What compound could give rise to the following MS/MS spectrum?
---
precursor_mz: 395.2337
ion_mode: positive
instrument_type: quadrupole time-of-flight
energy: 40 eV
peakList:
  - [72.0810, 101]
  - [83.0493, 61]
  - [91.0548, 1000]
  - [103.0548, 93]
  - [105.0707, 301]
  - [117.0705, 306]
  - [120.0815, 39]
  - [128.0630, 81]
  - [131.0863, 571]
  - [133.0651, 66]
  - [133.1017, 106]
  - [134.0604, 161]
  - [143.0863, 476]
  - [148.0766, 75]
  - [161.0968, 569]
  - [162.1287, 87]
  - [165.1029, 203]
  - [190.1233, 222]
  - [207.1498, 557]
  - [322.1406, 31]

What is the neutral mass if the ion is [M+H]+? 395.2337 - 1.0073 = 394.2264 Da.
At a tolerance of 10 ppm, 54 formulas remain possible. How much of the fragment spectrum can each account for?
C17H30N8OS +0.2 ppm, 99%
C21H31FN2O4 -0.9 ppm, 99%
C24H30N2O3 +2.0 ppm, 99%
C19H31ClN6O +4.2 ppm, 99%
Tied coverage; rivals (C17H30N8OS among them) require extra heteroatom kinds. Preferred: C24H30N2O3, +2.0 ppm, RDBE 11.
Interpreting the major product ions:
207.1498 C12H19N2O+, loss of C12H12O2
161.0968 C11H13O+, loss of C13H18N2O2
143.0863 C11H11+, loss of C13H20N2O3
131.0863 C10H11+, loss of C14H20N2O3
117.0705 C9H9+, loss of C15H22N2O3
105.0707 C8H9+, loss of C16H22N2O3
91.0548 C7H7+, loss of C17H24N2O3; benzyl/tropylium
Interpreted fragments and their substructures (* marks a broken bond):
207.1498 *NCc1ccc(C(=O)N(C)C(C)C)cc1
161.0968 *C1(c2ccccc2)CCOCC1
91.0548 *Cc1ccc(*)cc1
Matched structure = N-({4-[methyl(propan-2-yl)carbamoyl]phenyl}methyl)-4-phenyloxane-4-carboxamide, C24H30N2O3, CC(C)N(C)C(=O)c1ccc(CNC(=O)C2(c3ccccc3)CCOCC2)cc1
